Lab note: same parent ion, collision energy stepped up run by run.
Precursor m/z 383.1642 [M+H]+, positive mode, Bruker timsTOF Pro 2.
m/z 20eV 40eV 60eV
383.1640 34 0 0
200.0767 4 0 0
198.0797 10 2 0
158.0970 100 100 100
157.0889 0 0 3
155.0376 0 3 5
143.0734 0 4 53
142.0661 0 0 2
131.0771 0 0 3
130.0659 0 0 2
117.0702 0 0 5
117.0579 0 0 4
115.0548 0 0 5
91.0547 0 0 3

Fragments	198.0797 C9H13ClN3+; 158.0970 C11H12N+; 143.0734 C10H9N+
Formula	C21H23ClN4O
Smiles	CC(C(=O)N1CCN(c2ccc(Cl)cn2)CC1)c1cn(C)c2ccccc12
Name	1-[4-(5-chloropyridin-2-yl)piperazin-1-yl]-2-(1-methyl-1H-indol-3-yl)propan-1-one
